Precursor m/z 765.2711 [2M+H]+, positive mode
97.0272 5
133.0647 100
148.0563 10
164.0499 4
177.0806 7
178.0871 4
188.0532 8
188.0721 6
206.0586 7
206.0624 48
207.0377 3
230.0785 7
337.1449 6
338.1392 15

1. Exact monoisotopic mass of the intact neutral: 382.1329
2. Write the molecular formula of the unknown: C21H19FN2O4
3. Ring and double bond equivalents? 13
4. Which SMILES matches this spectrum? O=C(O)C(Cc1c[nH]c2cc(F)ccc12)NC(=O)C1CCOc2ccccc21
5. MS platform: Bruker timsTOF Pro 2
6. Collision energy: 60 eV
7. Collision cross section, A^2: 262.6
